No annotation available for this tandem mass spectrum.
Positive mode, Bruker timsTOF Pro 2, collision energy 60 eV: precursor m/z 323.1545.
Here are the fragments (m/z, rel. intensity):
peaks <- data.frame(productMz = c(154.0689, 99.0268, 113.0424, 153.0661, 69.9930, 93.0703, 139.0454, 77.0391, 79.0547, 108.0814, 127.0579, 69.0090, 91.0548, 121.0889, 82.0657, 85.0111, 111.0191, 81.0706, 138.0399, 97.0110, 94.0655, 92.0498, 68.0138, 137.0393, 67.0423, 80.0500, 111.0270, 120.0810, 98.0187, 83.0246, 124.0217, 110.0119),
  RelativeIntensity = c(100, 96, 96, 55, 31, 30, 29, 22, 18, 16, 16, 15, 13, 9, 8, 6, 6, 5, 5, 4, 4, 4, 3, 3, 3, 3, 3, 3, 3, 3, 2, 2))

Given [M+H]+, one obtains M = 323.1545 - 1.0073 = 322.1472 Da.
Of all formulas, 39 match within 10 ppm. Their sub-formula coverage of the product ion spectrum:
C12H23FN4O3S -0.8 ppm, 88%
C13H27N2O3PS -2.4 ppm, 90%
C15H22N4O2S +2.7 ppm, 88%
C10H20F2N8S -8.5 ppm, 79%
C20H22N2S -9.8 ppm, 78%
Parsimony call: C15H22N4O2S (+2.7 ppm, RDBE 7) beats C13H27N2O3PS, which covers the fragments equally but needs more heteroatom kinds.
Explaining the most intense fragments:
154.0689 C8H12NS+, loss of C7H11N3O2
153.0661 C7H9N2O2+, loss of C8H14N2S
139.0454 C7H9NS+, loss of C8H14N3O2
111.0191 C4H3N2O2+, loss of C11H20N2S
94.0655 C6H8N+, loss of C9H15N3O2S
82.0657 C5H8N+, loss of C10H15N3O2S
69.0090 C2HN2O+, loss of C13H22N2OS
Structure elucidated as CC(C)c1cc(NC(=O)NCc2nc(C(C)(C)C)cs2)no1; its formula is C15H22N4O2S.
